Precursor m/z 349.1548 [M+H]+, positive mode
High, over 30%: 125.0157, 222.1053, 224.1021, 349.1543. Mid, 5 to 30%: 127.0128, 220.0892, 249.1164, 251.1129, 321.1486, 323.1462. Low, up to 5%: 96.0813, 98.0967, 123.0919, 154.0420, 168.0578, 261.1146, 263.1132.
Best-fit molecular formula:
C16H21ClN6O
Which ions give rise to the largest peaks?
249.1164 C14H18ClN2+; 222.1053 C13H17ClN+; 220.0892 C13H15ClN+; 125.0157 C7H6Cl+; 98.0967 C6H12N+
Propose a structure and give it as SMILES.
C(C(=O)NCC1CCN(Cc2ccccc2Cl)CC1)n1cnnn1
Instrument:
Bruker timsTOF Pro 2
CE:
20 eV
CCS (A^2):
173.3
